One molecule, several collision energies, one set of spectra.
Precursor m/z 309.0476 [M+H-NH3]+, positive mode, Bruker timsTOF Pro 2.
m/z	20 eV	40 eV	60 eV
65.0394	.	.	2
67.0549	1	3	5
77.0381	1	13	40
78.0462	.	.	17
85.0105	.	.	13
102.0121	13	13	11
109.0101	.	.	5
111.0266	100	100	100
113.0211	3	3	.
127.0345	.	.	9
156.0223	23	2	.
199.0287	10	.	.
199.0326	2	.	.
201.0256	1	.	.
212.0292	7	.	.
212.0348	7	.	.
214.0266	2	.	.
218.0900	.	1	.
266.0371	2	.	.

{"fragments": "199.0287 C6H7N4O2S+, 156.0223 C5H6N3OS+, 111.0266 C6H7S+, 102.0121 C2H4N3S+, 85.0105 C4H5S+", "formula": "C12H15N5O2S2", "smiles": "NC(=O)NC(=O)CCSc1nncn1CCc1cccs1"}
